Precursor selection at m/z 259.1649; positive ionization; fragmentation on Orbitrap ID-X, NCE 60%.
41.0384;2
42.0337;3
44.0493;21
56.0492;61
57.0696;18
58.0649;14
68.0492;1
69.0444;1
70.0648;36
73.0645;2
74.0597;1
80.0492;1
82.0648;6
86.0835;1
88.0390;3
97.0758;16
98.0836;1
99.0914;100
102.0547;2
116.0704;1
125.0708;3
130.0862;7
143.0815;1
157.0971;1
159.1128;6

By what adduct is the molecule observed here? [M+H]+. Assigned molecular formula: C12H22N2O4. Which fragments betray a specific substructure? 57.0696 = butyl cation. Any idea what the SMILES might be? O(C)C(=O)C1CN(C(=O)OC(C)(C)C)C(C)CN1.
